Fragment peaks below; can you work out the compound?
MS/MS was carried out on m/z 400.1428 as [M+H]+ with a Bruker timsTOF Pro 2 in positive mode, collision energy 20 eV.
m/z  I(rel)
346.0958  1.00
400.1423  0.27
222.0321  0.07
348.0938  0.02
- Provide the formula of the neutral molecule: C21H22ClN3O3
- Which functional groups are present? amide; lactam; benzene ring; pyridine; aryl chloride
- Identify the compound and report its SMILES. O=C(NCc1ccnc(OCC2CC2)c1)c1cc(N2CCCC2=O)ccc1Cl
